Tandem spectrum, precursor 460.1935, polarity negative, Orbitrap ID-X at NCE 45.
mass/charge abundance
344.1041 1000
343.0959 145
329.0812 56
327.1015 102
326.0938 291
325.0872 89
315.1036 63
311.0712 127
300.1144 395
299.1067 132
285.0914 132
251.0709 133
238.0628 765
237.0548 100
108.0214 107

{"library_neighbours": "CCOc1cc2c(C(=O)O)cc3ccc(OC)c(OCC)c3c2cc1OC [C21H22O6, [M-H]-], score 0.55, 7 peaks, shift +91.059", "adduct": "[M-H]-", "candidate_formulas": "C28H28FNO4 (+1.2 ppm), C23H38Cl2NO2P (-2.0 ppm), C23H37ClFNOS2 (+4.0 ppm); 85 CHNOPSFCl formulas within 5 ppm", "formula": "C28H28FNO4", "fragments": "344.1041 C22H16O4-; 300.1144 C21H16O2-; 238.0628 C15H10O3-", "rdbe": "15", "groups": "phenol, tertiary amine, benzene ring", "smiles": "CC1=C(c2cccc(O)c2)C(c2ccc(OCCN3CC(CF)C3)cc2)Oc2ccc(O)cc21"}
